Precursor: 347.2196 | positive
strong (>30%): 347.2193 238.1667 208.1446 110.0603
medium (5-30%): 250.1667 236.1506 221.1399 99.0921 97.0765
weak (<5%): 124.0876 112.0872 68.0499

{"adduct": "[M+H]+", "formula": "C17H26N6O2", "fragments": "238.1667 C11H20N5O+, 208.1446 C11H18N3O+, 110.0603 C6H8NO+", "smiles": "Cc1cc(NC(=O)CN2CCN(Cc3c(C)noc3C)CC2)n(C)n1", "instrument": "Bruker timsTOF Pro 2", "collision_energy": "20 eV", "ccs": "194.6"}
